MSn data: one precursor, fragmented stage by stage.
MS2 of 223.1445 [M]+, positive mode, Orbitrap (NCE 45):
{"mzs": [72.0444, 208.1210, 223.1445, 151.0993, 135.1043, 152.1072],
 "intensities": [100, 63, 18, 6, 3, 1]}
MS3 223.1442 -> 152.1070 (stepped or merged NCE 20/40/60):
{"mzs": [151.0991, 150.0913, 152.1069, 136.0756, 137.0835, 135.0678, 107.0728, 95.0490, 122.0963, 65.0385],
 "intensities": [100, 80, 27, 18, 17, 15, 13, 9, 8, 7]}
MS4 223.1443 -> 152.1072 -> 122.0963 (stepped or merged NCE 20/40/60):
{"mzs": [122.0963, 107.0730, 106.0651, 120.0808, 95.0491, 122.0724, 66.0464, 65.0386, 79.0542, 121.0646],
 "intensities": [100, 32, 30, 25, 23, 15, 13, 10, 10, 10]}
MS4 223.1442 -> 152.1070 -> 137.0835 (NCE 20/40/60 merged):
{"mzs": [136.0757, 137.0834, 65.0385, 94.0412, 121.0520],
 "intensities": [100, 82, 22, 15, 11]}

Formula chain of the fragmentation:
C12H19N2O2+ -(C3H5NO)-> C9H14NO+ -(CH2O)-> C8H12N+
C12H19N2O2+ -(C3H5NO)-> C9H14NO+ -(CH3)-> C8H11NO+
formula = C12H19N2O2+
class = Phenoxy compounds
smiles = CN(C)C(=O)Oc1cccc([N+](C)(C)C)c1
name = Neostigmine
